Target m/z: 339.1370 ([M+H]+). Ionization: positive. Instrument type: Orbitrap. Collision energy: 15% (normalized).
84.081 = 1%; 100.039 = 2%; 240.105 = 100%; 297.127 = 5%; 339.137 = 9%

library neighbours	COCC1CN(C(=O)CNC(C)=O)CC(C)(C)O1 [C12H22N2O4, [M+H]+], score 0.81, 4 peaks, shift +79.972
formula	C16H22N2O4S
fragments	297.127 C14H21N2O3S+, 240.105 C12H18NO2S+
neutral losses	C2H2O (ketene) to 297.127
smiles	CC(=O)NCC(=O)N1CCC(S(=O)(=O)Cc2ccccc2)CC1
